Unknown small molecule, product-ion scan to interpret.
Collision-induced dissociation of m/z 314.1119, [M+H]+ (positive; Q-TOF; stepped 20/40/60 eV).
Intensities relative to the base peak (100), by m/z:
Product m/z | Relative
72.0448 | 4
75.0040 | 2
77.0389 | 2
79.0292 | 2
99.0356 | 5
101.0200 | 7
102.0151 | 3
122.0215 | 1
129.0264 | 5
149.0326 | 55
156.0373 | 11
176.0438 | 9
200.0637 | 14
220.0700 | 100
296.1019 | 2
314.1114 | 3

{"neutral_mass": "313.1038", "precursor_ion": "C14H15F3N3O2+", "fragments": "220.0700 C8H9F3N3O+; 176.0438 C6H5F3N3+; 156.0373 C6H4F2N3+; 149.0326 C5H4F3N2+; 129.0264 C5H3F2N2+", "diagnostic_ions": "77.0389 = phenyl", "formula": "C14H14F3N3O2", "rdbe": "8", "groups": "amide, benzene ring, pyrazole, trifluoromethyl", "smiles": "O=C(Cn1ccc(C(F)(F)F)n1)NCCOc1ccccc1"}
